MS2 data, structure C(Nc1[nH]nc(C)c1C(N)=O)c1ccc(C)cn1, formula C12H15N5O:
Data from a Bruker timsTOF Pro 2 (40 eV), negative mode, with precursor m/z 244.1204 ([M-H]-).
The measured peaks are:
|| M/Z || abundance ||
|| 95.0498 || 2 ||
|| 120.0438 || 100 ||
|| 121.0515 || 48 ||
|| 138.0541 || 57 ||
